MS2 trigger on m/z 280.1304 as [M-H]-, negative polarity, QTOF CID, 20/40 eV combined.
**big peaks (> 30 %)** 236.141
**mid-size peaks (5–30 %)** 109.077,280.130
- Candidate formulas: C13H19N3O4 (+0.4 ppm), C13H25ClFNS (-1.2 ppm), C10H20FN3O5 (-3.6 ppm), C14H20FN3S (+5.3 ppm), C12H22F2NO2P (+7.3 ppm); 17 CHNOPSFCl formulas within 10 ppm
- What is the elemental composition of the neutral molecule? C13H19N3O4
- Main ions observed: 236.141 C12H18N3O2-, 109.077 C6H9N2-
- List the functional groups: carboxylic acid, amide, morpholine, pyrazole
- What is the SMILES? CCc1cc(C(=O)N2CCOCC2CC(=O)O)n(C)n1
